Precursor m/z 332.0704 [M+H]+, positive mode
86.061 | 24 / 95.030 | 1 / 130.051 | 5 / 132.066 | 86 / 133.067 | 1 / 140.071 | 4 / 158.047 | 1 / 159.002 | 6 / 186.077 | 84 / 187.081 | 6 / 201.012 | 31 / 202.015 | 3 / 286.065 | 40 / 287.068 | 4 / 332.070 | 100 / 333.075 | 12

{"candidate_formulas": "C10H16F3N3O2S2 (-1.4 ppm), C14H15ClFNO5 (+2.6 ppm), C17H14ClNO4 (+6.0 ppm), C10H17ClF2N3O3P (-9.9 ppm); 76 CHNOPSFCl formulas within 10 ppm", "formula": "C14H15ClFNO5", "smiles": "O=C(O)C1CN(C(=O)CCOc2ccc(F)cc2Cl)CCO1", "instrument": "Bruker timsTOF Pro 2", "collision_energy": "20 eV", "ccs": "170.2"}
